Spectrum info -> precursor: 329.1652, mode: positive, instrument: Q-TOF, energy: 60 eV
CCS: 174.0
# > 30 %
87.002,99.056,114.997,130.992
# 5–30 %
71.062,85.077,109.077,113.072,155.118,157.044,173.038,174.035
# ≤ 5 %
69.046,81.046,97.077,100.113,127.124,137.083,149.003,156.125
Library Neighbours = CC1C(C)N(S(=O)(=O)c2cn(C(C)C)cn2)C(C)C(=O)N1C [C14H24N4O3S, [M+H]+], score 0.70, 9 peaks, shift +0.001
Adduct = [M+H]+
Candidate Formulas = C22H20N2O (+1.1 ppm), C14H24N4O3S (+3.1 ppm), C12H26FN2O5P (+4.8 ppm); 41 CHNOPSFCl formulas within 10 ppm
Formula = C14H24N4O3S
Fragments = 130.992 C3H3N2O2S+; 114.997 C3H3N2OS+; 99.056 C4H7N2O+; 87.002 C2H3N2S+; 85.077 C4H9N2+
Smiles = CC(C)CN1CCN(S(=O)(=O)c2cn(C(C)C)cn2)CC1=O
Name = 1-(2-methylpropyl)-4-{[1-(propan-2-yl)-1H-imidazol-4-yl]sulfonyl}piperazin-2-one
